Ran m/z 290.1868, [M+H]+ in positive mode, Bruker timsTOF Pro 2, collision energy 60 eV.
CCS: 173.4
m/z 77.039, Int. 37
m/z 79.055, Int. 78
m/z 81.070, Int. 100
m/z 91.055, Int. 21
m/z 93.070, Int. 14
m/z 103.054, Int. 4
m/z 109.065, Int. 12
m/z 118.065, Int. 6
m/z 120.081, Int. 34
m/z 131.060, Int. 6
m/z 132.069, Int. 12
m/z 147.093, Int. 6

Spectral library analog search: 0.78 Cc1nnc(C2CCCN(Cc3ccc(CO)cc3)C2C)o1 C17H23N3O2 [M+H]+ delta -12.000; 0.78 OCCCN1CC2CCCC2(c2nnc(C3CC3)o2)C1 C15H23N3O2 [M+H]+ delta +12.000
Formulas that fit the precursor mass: C16H23N3O2 (+1.7 ppm), C14H28NO3P (-4.0 ppm), C15H28ClNO2 (-4.6 ppm), C11H24ClN7 (+4.7 ppm); 9 CHNOPSFCl formulas within 10 ppm
Molecular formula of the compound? C16H23N3O2
Precursor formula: C16H24N3O2+
Major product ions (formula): 81.070 C6H9+, 79.055 C6H7+, 77.039 C6H5+
Canonical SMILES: CC(C)c1ccc(C(=O)NC2CCCCC2C(N)=O)nc1
